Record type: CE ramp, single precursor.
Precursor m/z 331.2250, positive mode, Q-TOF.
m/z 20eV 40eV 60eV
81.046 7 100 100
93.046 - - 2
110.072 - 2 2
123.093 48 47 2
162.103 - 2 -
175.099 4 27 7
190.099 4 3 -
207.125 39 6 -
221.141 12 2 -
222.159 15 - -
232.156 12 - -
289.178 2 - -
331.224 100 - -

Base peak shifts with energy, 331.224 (C17H27N6O+) first, then 81.046 (C4H5N2+) at the top of the ramp.
1. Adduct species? [M+H]+
2. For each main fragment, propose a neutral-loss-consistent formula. 222.159 C12H20N3O+, 221.141 C11H17N4O+, 207.125 C10H15N4O+, 175.099 C9H11N4+, 123.093 C7H11N2+, 81.046 C4H5N2+
3. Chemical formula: C17H26N6O
4. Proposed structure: COC1CC(c2nc(C3CC3)n[nH]2)N(Cc2ccnn2C(C)C)C1
